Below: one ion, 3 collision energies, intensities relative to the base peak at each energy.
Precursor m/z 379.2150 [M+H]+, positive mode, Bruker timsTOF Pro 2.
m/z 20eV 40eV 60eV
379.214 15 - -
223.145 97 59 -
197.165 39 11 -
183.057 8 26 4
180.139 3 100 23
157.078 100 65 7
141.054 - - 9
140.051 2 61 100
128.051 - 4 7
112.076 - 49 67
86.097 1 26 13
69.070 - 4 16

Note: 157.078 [C7H10FN2O+] is the top peak at low CE, replaced by 140.051 [C7H7FNO+] once the energy is high.
Q: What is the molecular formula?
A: C19H27FN4O3
Q: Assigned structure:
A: c1cc(OC)c(F)c(CNC(=O)NC2CCC(C(=O)N3CCCCC3)C2)n1
